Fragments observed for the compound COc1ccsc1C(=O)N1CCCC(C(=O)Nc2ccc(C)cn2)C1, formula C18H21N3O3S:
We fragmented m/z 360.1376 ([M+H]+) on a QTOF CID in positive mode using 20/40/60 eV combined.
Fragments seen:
mz:97.982 int:0.03 / mz:125.978 int:0.17 / mz:135.056 int:0.04 / mz:141.001 int:1.00 / mz:142.998 int:0.06 / mz:246.124 int:0.07 / mz:252.069 int:0.12 / mz:360.139 int:0.34
CCS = 183.4
